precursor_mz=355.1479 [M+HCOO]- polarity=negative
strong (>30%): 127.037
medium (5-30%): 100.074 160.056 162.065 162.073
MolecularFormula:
C16H20F2N2O2
Structure, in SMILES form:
O=C(NC1CCCc2c(F)cc(F)cc21)NC1CCCC1O
Instrument:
Bruker timsTOF Pro 2
CE:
60 eV
Collision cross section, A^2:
194.7
